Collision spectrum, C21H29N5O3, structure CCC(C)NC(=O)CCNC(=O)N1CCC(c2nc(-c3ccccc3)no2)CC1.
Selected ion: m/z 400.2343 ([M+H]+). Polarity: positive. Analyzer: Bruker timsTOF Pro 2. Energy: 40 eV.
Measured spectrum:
5-30%: [84.0815 [C5H10N+], 97.0403 [C4H5N2O+], 98.0243 [C4H4NO2+], 110.0605 [C6H8NO+], 128.1078 [C7H14NO+], 228.1141 [C13H14N3O+]]
30-100%: [112.0763 [C6H10NO+], 115.0509 [C4H7N2O2+], 145.0406 [C8H5N2O+], 171.1139 [C8H15N2O2+], 230.1296 [C13H16N3O+], 256.1088 [C14H14N3O2+]]
CCS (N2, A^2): 196.1
